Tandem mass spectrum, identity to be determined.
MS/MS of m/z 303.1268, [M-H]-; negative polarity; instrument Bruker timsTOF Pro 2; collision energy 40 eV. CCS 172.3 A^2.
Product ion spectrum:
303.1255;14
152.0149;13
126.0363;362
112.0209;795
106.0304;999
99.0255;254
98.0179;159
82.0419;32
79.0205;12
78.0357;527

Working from [M-H]-: M = 303.1268 + 1.0073 = 304.1341 Da.
35 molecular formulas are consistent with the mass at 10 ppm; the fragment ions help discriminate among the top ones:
C16H21N2O2P 0.0 ppm, 100%
C17H21ClN2O -0.5 ppm, 100%
C15H17FN4O2 +1.7 ppm, 100%
C18H16N4O +5.5 ppm, 100%
Fragment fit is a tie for C15H17FN4O2 and C18H16N4O. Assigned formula C15H17FN4O2 (+1.7 ppm, RDBE 9).
Interpretation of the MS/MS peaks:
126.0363 C6H5FNO-, loss of C9H11N3O
112.0209 C5H3FNO-, loss of C10H13N3O
Spectrum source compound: O=C(Cn1cc(F)ccc1=O)Nc1ccnn1C1CCCC1, C15H17FN4O2.
